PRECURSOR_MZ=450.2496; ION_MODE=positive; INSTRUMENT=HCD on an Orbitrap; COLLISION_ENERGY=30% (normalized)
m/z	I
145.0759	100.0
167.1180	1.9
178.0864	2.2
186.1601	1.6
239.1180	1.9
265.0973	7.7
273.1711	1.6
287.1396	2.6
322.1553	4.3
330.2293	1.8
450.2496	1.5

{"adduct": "[M+H]+", "neutral_mass": "449.2427", "formula": "C25H31N5O3", "smiles": "Cc1ccc2nc(COc3ccccc3C(=O)NCCCN3CCCC(C(N)=O)C3)cn2c1"}
